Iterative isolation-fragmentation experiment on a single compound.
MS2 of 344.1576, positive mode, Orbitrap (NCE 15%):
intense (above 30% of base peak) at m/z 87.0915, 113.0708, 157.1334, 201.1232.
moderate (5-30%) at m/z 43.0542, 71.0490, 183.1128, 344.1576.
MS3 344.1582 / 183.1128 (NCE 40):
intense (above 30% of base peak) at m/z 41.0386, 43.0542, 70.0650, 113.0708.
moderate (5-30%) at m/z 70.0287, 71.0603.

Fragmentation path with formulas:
C16H21F3N3O2+, minus C7H6F3N gives C9H15N2O2+
ADDUCT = [M+H]+
FORMULA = C16H20F3N3O2
SMILES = CC(C)C(=O)N1CCN(C(=O)Nc2ccccc2C(F)(F)F)CC1
